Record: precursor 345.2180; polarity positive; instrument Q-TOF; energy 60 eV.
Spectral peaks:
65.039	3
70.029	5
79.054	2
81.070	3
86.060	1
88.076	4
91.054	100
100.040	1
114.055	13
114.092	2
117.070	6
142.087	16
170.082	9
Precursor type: [M+H]+. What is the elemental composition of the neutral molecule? C20H28N2O3. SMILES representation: O=C(CCC(=O)N1CCOCC1)NC(c1ccccc1)C1CCCC1.
